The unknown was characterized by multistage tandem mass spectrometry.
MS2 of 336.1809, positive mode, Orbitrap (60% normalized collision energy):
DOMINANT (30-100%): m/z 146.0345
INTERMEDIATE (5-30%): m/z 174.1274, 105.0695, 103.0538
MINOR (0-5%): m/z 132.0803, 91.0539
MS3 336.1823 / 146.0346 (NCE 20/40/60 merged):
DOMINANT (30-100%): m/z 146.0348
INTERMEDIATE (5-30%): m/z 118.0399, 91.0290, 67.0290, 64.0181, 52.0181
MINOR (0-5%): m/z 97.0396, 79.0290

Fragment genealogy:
C19H22N5O+, minus C12H18N2 gives C7H4N3O+
1. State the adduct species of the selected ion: [M+H]+
2. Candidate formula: C19H21N5O
3. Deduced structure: O=C(NC(CN1CCCC1)c1ccccc1)c1cnn2ccncc12
